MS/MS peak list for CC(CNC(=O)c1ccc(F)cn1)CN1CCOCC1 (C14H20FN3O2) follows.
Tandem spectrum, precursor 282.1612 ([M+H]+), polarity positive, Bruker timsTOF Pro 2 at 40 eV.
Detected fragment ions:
124.020:999 [C6H3FNO+] / 153.046:648 [C7H6FN2O+] / 96.025:416 [C5H3FN+] / 195.093:196 [C10H12FN2O+] / 177.083:137 [C10H10FN2+] / 123.036:130 [C6H4FN2+] / 141.047:40 [C6H6FN2O+] / 100.076:40 [C5H10NO+]
